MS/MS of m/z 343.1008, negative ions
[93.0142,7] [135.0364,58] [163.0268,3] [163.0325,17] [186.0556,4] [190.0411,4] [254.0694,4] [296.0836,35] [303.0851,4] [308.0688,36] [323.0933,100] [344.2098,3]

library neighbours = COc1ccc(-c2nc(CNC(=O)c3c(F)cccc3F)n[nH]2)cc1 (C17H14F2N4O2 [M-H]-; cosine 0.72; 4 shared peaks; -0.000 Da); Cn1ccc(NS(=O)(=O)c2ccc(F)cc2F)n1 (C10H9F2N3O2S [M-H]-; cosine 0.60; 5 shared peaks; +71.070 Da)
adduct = [M-H]-
neutral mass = 344.1085
formula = C17H14F2N4O2
smiles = COc1ccc(-c2nc(CNC(=O)c3ccc(F)cc3F)n[nH]2)cc1
name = 2,4-difluoro-N-{[5-(4-methoxyphenyl)-1H-1,2,4-triazol-3-yl]methyl}benzamide
instrument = Bruker timsTOF Pro 2
collision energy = 20/40/60 eV combined
ccs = 195.2
